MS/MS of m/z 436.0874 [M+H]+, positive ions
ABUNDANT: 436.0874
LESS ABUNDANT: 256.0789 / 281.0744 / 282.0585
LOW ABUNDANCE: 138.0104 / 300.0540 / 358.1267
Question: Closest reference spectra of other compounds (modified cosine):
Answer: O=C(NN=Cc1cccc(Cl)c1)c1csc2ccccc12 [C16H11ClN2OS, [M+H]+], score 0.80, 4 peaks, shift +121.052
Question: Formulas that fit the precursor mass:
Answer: C23H18ClN3O2S (-1.6 ppm), C17H20Cl2F5NO2 (+2.3 ppm), C19H21Cl2F2NO4 (-3.3 ppm), C12H15ClFN9O6 (-3.8 ppm); 136 CHNOPSFCl formulas within 5 ppm
Question: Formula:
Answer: C23H18ClN3O2S
Question: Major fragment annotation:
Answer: 282.0585 C16H12NO2S+; 281.0744 C16H13N2OS+; 256.0789 C15H14NOS+
Question: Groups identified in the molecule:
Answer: amide, lactam, thioether, benzene ring, aryl chloride
Question: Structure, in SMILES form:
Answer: O=C(NN=Cc1ccc(Cl)cc1)c1ccc(N2C(=O)CSC2c2ccccc2)cc1
Question: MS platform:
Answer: Orbitrap ID-X
Question: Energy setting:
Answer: 20% (normalized)
